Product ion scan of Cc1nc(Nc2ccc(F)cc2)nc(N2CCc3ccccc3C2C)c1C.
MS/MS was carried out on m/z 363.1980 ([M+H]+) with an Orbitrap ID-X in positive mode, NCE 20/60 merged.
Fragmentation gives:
Mass	Abund
68.0493	4
91.0541	26
109.0759	17
116.0620	6
129.0697	7
131.0854	16
175.0666	2
201.0695	2
216.0931	17
233.1196	9
243.1038	2
245.1195	34
363.1975	100
